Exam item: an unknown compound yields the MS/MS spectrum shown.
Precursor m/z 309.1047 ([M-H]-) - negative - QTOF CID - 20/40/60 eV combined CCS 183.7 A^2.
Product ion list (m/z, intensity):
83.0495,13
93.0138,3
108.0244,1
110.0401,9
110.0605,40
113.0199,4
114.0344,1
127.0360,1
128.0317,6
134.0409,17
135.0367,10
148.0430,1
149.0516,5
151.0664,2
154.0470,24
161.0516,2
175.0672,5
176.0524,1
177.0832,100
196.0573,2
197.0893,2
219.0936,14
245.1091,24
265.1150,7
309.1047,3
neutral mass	310.1129
precursor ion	C15H15F2N2O3-
fragments	245.1091 C14H14FN2O-, 219.0936 C12H12FN2O-, 177.0832 C10H10FN2-, 154.0470 C8H6F2N-, 134.0409 C8H5FN-, 110.0605 C6H8NO-, 110.0401 C6H5FN-, 83.0495 C5H7O-
formula	C15H16F2N2O3
rdbe	8
groups	carboxylic acid, amide, aniline nitrogen, benzene ring, piperazine, aryl fluoride
smiles	N1(c2cc(F)ccc2F)CCN(C(=O)C2(C(=O)O)CC2)CC1
